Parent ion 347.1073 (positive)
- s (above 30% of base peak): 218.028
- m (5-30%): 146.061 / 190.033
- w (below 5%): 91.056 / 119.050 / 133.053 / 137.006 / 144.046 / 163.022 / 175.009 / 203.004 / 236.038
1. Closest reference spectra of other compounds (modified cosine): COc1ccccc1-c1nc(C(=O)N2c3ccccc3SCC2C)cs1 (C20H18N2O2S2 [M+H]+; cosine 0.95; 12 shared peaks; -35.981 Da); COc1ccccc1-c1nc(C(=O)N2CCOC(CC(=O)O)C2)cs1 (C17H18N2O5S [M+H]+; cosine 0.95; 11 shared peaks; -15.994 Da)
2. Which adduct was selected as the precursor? [M+H]+
3. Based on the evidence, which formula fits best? C17H18N2O4S
4. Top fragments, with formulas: 218.028 C11H8NO2S+; 203.004 C10H5NO2S+; 190.033 C10H8NOS+
5. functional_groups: carboxylic acid, amide, methoxy, benzene ring, pyrrolidine, thiazole
6. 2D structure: COc1ccccc1-c1nc(C(=O)N2CCC(C)(C(=O)O)C2)cs1
7. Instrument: Bruker timsTOF Pro 2
8. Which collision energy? 40 eV
9. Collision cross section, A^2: 180.1
